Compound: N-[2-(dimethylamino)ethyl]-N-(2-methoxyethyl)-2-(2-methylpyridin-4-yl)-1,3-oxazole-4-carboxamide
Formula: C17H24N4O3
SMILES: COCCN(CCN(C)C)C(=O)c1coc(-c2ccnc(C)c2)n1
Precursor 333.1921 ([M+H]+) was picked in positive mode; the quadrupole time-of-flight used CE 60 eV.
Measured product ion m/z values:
m/z	rel. int. %	ion
77.0399	5	C6H5+
78.0350	2	C5H4N+
104.0505	23
119.0612	6	C7H7N2+
131.0614	100	C8H7N2+
133.0766	2	C8H9N2+
157.0642	3
158.0722	15	C9H8N3+
159.0560	20	C9H7N2O+
186.0671	34	C10H8N3O+
187.0541	23
230.0927	3	C12H12N3O2+
Ion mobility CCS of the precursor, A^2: 185.4
